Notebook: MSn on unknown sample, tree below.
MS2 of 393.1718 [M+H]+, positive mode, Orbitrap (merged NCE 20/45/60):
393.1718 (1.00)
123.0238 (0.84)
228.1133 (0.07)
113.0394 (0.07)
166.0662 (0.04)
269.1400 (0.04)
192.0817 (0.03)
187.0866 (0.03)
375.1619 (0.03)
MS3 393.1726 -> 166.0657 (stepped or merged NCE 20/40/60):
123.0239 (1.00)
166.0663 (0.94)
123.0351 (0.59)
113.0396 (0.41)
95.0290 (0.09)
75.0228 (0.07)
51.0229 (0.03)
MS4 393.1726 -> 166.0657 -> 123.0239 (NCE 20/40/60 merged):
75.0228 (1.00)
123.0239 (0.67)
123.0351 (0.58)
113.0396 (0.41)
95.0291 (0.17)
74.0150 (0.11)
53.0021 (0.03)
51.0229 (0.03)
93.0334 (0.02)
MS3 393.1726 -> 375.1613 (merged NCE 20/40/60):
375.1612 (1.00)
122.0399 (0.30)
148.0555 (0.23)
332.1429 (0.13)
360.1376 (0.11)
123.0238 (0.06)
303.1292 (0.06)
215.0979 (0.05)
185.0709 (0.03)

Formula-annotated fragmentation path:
C22H22FN4O2+ -(C13H13N3O)-> C9H9FNO+ -(C2H5N)-> C7H4FO+
C22H22FN4O2+ -(H2O)-> C22H20FN4O+
Question: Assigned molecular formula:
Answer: C22H21FN4O2
Question: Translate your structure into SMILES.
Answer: COc1ccc(-c2ccc(N3CCN(C(=O)c4cccc(F)c4)CC3)nn2)cc1
